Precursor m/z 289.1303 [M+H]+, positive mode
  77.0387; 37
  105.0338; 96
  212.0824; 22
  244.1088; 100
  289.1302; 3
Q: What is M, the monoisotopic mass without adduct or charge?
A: 288.1222
Q: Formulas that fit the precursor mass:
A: C14H16N4O3 (+2.7 ppm), C14H24O2S2 (+4.3 ppm), C9H16F4N4O2 (+7.2 ppm); 29 CHNOPSFCl formulas within 10 ppm
Q: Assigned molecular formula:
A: C14H16N4O3
Q: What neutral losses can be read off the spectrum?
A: CH3NO (formamide (or NH3 + CO)) to 244.1088
Q: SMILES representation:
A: COC1CC(C(N)=O)N(c2noc(-c3ccccc3)n2)C1
Q: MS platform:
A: Bruker timsTOF Pro 2
Q: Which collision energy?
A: stepped 20/40/60 eV
Q: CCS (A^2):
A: 163.5
